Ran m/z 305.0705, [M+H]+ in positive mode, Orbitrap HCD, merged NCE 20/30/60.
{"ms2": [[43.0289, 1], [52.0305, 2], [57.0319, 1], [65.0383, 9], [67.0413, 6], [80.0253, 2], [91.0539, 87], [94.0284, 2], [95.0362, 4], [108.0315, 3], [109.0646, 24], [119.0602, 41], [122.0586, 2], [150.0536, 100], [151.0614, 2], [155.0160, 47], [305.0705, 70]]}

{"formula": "C13H12N4O3S", "smiles": "n1c(-c2ccco2)nc(N)n1S(=O)(=O)c1ccc(C)cc1"}
